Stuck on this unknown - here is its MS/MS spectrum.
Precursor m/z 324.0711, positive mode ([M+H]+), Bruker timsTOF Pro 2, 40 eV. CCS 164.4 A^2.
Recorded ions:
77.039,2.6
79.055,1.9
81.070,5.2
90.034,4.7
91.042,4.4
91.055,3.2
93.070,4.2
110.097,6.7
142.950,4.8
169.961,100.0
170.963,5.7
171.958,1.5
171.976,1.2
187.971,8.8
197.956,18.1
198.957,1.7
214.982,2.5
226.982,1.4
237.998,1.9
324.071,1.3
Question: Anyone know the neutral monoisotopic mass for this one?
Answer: 323.0633
Question: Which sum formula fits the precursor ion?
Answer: C14H19BrN3O+
Question: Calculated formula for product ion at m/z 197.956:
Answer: C7H5BrNO+
Question: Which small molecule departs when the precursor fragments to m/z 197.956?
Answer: C7H14N2
Question: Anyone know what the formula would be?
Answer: C14H18BrN3O
Question: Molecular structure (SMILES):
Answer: Cc1ccc(Br)c(C(=O)N2CC(N)C3(CCC3)C2)n1
